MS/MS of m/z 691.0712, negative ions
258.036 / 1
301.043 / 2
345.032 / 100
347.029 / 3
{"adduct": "[2M-H]-", "formula": "C13H15ClN2O5S", "fragments": "345.032 C13H14ClN2O5S-", "smiles": "NC(=O)c1cc(Cl)cc(S(=O)(=O)N2CCC(C(=O)O)CC2)c1", "instrument": "Bruker timsTOF Pro 2", "collision_energy": "40 eV", "ccs": "233.8"}
